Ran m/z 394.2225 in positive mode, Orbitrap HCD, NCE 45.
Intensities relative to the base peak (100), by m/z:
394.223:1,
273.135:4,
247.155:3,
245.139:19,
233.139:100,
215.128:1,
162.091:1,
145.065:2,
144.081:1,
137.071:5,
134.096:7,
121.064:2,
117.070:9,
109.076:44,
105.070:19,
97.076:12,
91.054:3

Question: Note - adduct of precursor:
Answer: [M+H]+
Question: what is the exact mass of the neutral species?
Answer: 393.2165
Question: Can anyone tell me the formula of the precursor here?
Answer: C22H28N5O2+
Question: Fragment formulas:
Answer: 273.135 C14H17N4O2+; 245.139 C13H17N4O+; 233.139 C12H17N4O+; 137.071 C7H9N2O+; 134.096 C9H12N+; 109.076 C6H9N2+; 105.070 C8H9+; 97.076 C5H9N2+
Question: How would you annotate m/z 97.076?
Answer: C5H9N2+
Question: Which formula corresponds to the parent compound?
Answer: C22H27N5O2
Question: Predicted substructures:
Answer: amide; benzene ring; pyrazole; pyrimidine
Question: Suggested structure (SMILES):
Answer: CCCc1cc(=O)n(CC(=O)NCCc2ccccc2)c(-n2nc(C)cc2C)n1
